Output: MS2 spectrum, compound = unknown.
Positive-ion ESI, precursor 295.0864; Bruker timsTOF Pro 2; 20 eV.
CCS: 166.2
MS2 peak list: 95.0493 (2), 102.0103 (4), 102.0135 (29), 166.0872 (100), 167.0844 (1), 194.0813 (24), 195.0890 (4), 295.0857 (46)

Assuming [M+H]+, what neutral mass results? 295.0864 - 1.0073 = 294.0791 Da.
formula_candidates=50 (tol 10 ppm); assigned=C12H14N4O3S; error=+1.6 ppm; rdbe=8
What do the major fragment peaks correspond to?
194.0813 C10H12NO3+, loss of C2H3N3S
166.0872 C9H12NO2+, loss of C3H3N3OS
102.0135 C2H4N3S+, loss of C10H11NO3
Cleaved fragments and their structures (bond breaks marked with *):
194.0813 *C(=O)CN1C(=O)C2CCCCC2C1=O
166.0872 *CN1C(=O)C2CCCCC2C1=O
102.0135 *Nc1nncs1
What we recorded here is 2-(1,3-dioxo-octahydro-1H-isoindol-2-yl)-N-(1,3,4-thiadiazol-2-yl)acetamide, with formula C12H14N4O3S and SMILES O=C(CN1C(=O)C2CCCCC2C1=O)Nc1nncs1.
Stereo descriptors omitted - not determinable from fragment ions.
